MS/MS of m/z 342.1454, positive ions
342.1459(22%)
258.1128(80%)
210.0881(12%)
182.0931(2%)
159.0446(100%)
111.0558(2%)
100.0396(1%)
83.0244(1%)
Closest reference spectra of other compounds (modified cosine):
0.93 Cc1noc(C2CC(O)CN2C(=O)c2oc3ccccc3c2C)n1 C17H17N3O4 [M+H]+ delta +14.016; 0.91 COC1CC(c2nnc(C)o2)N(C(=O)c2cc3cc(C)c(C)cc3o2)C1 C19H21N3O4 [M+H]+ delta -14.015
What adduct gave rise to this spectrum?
[M+H]+
Formulas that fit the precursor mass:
C18H19N3O4 (+1.7 ppm), C13H19F4N3O3 (+5.5 ppm), C7H20F4N7O2P (+8.5 ppm); 54 CHNOPSFCl formulas within 10 ppm
Provide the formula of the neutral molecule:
C18H19N3O4
Propose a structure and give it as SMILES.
COC1CC(c2nc(C)no2)N(C(=O)c2oc3ccccc3c2C)C1
Which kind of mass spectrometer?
Bruker timsTOF Pro 2
CE:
20 eV
CCS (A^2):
177.7
